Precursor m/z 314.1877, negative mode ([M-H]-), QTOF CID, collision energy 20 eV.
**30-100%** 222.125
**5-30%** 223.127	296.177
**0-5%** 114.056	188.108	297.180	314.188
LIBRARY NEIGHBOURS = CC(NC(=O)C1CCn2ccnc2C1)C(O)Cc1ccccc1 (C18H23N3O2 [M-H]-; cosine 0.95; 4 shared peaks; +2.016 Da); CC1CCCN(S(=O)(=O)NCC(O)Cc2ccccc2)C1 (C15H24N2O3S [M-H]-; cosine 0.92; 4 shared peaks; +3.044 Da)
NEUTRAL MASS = 315.1947
FORMULA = C18H25N3O2
PRECURSOR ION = C18H24N3O2-
FRAGMENTS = 296.177 C18H22N3O-; 222.125 C11H16N3O2-
GROUPS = amide, alcohol, benzene ring, pyrazole
SMILES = Cc1n[nH]c(C)c1CC(C)C(=O)NCC(O)Cc1ccccc1
